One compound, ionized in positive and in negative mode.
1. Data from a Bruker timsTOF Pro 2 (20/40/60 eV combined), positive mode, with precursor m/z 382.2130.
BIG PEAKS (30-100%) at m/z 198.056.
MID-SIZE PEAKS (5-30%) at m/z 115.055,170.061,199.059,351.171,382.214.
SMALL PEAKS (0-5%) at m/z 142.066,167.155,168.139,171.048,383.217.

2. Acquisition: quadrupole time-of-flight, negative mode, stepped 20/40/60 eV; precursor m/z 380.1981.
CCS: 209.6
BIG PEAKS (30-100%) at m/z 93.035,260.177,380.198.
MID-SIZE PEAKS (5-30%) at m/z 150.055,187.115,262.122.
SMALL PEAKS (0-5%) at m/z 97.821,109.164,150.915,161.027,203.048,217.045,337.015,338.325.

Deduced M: 381.2057 from 382.2130 as [M+H]+, 381.2054 from 380.1981 as [M-H]-.
What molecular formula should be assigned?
C22H27N3O3
Label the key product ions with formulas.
from the [M-H]- precursor, 150.055 C8H8NO2-; 93.035 C6H5O-
Give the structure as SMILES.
CNC(=O)CC1(CNC(=O)c2ccccc2Oc2cccnc2)CCCCC1
